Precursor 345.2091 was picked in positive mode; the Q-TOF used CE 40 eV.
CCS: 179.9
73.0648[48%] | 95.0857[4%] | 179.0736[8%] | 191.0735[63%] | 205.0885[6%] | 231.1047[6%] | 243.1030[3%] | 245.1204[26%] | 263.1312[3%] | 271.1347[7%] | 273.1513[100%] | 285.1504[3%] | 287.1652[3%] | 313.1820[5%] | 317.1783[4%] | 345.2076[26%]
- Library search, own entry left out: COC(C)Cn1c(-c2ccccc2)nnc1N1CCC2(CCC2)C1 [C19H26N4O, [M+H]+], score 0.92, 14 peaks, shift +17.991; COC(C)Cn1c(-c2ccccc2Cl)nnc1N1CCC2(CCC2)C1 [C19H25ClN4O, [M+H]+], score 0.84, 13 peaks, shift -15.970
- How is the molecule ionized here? [M+H]+
- Formula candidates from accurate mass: C19H25FN4O (+1.7 ppm), C9H26F2N10S (-3.6 ppm), C11H24N10O3 (-4.2 ppm), C14H25F5N4 (+5.5 ppm), C16H29FN4OS (-8.1 ppm); 32 CHNOPSFCl formulas within 10 ppm
- Molecular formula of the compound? C19H25FN4O
- Product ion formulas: 273.1513 C15H18FN4+; 191.0735 C9H8FN4+; 73.0648 C4H9O+
- Which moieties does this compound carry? methoxy; benzene ring; pyrrolidine; aryl fluoride
- Output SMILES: COC(C)Cn1c(-c2ccccc2F)nnc1N1CCC2(CCC2)C1
- Compound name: 6-[5-(2-fluorophenyl)-4-(2-methoxypropyl)-4H-1,2,4-triazol-3-yl]-6-azaspiro[3.4]octane
